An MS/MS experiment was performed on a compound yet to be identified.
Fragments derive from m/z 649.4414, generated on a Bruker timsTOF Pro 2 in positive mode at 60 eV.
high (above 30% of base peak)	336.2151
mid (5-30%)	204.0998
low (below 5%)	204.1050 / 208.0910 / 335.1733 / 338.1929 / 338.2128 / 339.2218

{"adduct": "[2M+Na]+", "formula": "C17H31NO4", "groups": "amide; alcohol", "smiles": "CCOC1CC(NC(=O)C2(CO)CCOCC2)C1(CC)CC"}
